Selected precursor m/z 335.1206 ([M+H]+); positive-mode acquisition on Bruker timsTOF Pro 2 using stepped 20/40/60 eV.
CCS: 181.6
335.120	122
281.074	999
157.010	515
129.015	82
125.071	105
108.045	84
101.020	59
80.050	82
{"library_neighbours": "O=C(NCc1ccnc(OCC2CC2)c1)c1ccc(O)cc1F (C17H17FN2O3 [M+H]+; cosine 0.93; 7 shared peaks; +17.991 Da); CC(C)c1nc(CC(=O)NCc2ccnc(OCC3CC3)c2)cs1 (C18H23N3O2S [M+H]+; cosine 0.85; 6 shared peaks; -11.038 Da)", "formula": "C17H16F2N2O3", "smiles": "O=C(NCc1ccnc(OC2CCC2)c1)c1cc(F)c(O)c(F)c1"}
